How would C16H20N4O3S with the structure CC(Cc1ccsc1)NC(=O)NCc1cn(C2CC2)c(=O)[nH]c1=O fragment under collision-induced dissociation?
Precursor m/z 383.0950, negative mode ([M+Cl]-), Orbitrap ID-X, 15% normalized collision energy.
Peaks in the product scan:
|M/Z|I(rel)|
|:---|:---|
|347.1182|100|
|383.0953|38|
|180.0775|32|
|304.1125|8|
